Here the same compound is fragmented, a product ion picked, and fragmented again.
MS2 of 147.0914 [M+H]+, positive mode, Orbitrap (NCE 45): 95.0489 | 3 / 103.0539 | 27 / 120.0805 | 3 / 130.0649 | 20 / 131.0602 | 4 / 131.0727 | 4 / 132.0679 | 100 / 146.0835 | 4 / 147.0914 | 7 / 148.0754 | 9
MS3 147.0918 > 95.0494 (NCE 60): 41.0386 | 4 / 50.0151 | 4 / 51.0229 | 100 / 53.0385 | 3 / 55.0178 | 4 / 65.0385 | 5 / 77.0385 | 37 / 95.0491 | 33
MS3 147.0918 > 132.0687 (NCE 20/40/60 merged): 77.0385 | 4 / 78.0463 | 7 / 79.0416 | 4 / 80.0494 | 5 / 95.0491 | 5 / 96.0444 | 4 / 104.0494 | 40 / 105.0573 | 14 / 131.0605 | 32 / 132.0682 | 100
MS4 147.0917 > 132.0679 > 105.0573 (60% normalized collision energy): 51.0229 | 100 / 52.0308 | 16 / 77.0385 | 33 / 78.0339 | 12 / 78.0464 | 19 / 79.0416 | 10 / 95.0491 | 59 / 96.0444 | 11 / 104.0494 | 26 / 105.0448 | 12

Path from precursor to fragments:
C9H11N2+ -(CH3)-> C8H8N2+ -(CHN)-> C7H7N+
{"formula": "C9H10N2", "name": "5-Amino-2-methylindole", "smiles": "Cc1cc2cc(N)ccc2[nH]1"}
